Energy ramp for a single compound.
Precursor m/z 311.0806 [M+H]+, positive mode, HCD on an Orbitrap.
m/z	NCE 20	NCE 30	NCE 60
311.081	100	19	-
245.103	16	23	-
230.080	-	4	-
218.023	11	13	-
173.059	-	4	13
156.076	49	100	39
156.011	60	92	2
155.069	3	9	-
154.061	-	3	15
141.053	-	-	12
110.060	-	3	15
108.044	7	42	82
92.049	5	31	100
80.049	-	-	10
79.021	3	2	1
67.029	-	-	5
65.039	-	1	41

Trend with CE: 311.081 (C12H15N4O4S+) dominant early, 92.049 (C6H6N+) dominant late.
- Top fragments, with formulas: 218.023 C6H8N3O4S+; 156.076 C6H10N3O2+; 156.011 C6H6NO2S+; 154.061 C6H8N3O2+; 141.053 C5H7N3O2+; 92.049 C6H6N+
- Deduce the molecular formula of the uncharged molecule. C12H14N4O4S
- Which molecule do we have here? sulfadimethoxine
- SMILES: COc1cc(NS(=O)(=O)c2ccc(N)cc2)nc(OC)n1
